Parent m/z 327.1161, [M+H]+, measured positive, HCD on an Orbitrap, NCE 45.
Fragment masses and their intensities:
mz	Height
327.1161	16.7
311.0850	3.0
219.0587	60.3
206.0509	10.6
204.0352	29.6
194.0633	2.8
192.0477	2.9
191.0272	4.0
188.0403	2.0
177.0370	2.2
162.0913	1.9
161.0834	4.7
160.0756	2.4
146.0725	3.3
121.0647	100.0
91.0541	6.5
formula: C18H18N2O2S
smiles: COc1ccc(Nc2nc(Cc3cccc(OC)c3)cs2)cc1
